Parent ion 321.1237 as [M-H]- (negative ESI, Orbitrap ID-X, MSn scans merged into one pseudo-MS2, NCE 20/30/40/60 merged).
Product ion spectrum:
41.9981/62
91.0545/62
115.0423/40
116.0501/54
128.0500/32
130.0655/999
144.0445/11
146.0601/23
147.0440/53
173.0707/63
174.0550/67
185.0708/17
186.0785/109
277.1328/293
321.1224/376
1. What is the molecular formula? C19H18N2O3
2. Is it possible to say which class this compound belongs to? Organic acids and derivatives > Carboxylic acids and derivatives
3. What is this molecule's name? EiM08-36801
4. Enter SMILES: c1ccc2c(c1)cc(C(=O)NC(Cc1ccccc1)C(=O)O)n2C
